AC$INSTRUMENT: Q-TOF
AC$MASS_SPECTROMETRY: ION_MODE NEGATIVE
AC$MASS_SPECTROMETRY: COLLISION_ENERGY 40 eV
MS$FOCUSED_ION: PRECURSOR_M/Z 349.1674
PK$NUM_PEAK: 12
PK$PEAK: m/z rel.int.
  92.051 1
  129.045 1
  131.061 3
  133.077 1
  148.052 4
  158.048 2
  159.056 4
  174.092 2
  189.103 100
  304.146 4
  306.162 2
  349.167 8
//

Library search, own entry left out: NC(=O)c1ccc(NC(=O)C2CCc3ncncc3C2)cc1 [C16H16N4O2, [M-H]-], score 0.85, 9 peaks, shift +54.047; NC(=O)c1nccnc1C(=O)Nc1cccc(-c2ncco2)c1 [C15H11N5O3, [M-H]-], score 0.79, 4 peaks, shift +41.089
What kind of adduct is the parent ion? [M-H]-
Determine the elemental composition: C20H22N4O2
Annotate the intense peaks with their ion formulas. 189.103 C11H13N2O-; 159.056 C9H7N2O-; 148.052 C7H6N3O-
Predicted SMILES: O=C(Nc1ccc(C(=O)N2CCCC2)cc1)C1CCc2ncncc2C1
Structure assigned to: N-[4-(pyrrolidine-1-carbonyl)phenyl]-5,6,7,8-tetrahydroquinazoline-6-carboxamide
